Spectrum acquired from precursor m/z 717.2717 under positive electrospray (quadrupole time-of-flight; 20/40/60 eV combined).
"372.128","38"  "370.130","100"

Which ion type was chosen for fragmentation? [2M+Na]+
Which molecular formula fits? C18H22ClN3O2
Output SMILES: c1cc(C2(C)CCN(C(=O)NCc3cc(C)no3)CC2)ccc1Cl
